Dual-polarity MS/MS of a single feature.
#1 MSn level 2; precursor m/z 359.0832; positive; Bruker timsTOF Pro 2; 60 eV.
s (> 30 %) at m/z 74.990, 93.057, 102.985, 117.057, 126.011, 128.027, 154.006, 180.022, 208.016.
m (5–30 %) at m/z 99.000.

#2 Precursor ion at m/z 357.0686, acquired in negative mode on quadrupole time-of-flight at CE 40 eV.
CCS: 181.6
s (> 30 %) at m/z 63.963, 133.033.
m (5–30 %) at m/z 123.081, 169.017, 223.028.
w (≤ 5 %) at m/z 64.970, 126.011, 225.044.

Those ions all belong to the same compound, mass 358.0759 from 359.0832 as [M+H]+; 358.0759 from 357.0686 as [M-H]-.
1. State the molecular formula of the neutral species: C15H19ClN2O4S
2. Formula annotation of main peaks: from the [M-H]- precursor, 223.028 C10H8ClN2O2-, 169.017 C7H6ClN2O-, 133.033 C5H9O2S-, 64.970 HO2S-, 63.963 O2S-
3. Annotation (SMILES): NC(=O)c1cc(NC(=O)CCS(=O)(=O)C2CCCC2)ccc1Cl
